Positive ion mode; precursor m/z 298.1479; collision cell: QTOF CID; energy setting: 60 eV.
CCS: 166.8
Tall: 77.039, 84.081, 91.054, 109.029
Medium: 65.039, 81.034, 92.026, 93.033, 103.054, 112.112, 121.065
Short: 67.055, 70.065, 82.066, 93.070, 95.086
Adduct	[M+H]+
Candidate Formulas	C15H21ClFN3 (-0.6 ppm), C13H17F2N5O (+1.7 ppm), C10H18F3N5O2 (-2.1 ppm), C15H23NO3S (+2.6 ppm), C13H20FN5S (-5.8 ppm); 19 CHNOPSFCl formulas within 10 ppm
Formula	C15H23NO3S
Fragments	121.065 C8H9O+, 112.112 C7H14N+, 93.033 C6H5O+, 92.026 C6H4O+, 91.054 C7H7+, 84.081 C5H10N+, 77.039 C6H5+, 65.039 C5H5+
Diagnostic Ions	84.081 = tetrahydropyridinium (piperidine type), 77.039 = phenyl
Smiles	CCOc1ccc(S(=O)(=O)N2CCCCC2CC)cc1
